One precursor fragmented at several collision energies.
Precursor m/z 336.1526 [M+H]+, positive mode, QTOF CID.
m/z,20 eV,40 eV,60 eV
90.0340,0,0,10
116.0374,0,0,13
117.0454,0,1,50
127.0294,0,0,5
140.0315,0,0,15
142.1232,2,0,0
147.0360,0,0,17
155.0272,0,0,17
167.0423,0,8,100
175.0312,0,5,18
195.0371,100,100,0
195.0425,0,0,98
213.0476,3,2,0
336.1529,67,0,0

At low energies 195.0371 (C9H5F2N2O+) dominates the spectrum; 167.0423 (C8H5F2N2+) does so at high energies.
Question: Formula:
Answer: C17H19F2N3O2
Question: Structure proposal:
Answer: O=C(c1cccc2[nH]c(C(F)F)nc12)N(CC1CCOC1)C1CC1
